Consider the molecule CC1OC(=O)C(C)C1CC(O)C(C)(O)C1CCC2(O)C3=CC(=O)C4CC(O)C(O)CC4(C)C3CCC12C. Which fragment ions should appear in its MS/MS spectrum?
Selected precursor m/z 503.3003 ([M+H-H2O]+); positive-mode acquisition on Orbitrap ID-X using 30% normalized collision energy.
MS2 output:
| Peak m/z | relative abundance |
| :--- | :--- |
| 157.085 | 14 |
| 225.127 | 7 |
| 265.159 | 7 |
| 281.154 | 5 |
| 283.169 | 38 |
| 301.180 | 100 |
| 329.210 | 9 |
| 449.269 | 5 |
| 467.278 | 6 |
| 485.290 | 10 |
